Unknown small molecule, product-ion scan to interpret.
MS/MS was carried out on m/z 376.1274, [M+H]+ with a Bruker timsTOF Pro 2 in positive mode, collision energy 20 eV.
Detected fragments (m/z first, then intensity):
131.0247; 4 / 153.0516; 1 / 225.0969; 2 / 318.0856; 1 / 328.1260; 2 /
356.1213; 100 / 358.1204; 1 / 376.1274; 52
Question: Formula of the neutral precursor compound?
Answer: C19H16F3N3O2
Question: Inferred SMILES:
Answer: CC1COC(c2cccc(C(F)(F)F)c2)CN1C(=O)c1cnccc1C#N
Question: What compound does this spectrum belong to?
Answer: 3-{5-methyl-2-[3-(trifluoromethyl)phenyl]morpholine-4-carbonyl}pyridine-4-carbonitrile
